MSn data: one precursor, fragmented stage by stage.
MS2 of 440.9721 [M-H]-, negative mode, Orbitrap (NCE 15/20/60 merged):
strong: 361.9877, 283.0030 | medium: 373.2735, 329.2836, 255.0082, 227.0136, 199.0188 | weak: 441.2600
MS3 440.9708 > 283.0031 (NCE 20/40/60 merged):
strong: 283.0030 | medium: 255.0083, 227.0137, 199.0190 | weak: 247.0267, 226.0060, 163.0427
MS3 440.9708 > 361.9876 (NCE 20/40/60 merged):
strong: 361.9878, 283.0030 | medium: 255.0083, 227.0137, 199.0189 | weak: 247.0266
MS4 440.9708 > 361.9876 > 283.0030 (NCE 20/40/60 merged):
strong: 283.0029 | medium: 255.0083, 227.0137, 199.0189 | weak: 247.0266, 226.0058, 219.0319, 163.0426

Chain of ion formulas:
C17H11Cl2N2O6S- -(C7H4Cl2)-> C10H7N2O6S-
C17H11Cl2N2O6S- -(CH2ClNO)-> C16H9ClNO5S- -(CH3O2S)-> C15H6ClNO3-
Q: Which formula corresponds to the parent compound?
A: C17H12Cl2N2O6S
Q: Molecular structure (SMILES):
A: CS(=O)(=O)Oc1ccc2c(NC(N)=O)c(C(=O)c3ccc(Cl)cc3Cl)oc2c1
Q: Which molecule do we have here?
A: Lirimilast
